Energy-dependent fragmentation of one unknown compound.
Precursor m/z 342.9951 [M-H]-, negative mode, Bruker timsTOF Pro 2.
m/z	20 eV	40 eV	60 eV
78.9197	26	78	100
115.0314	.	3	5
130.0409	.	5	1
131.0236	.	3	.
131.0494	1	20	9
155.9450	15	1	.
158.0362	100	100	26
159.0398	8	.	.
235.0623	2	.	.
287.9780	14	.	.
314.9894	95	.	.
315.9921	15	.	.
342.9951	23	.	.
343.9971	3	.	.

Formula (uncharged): C13H9BrN6O. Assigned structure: O=C(Nc1ccc(-n2cnnn2)cc1)c1cncc(Br)c1.
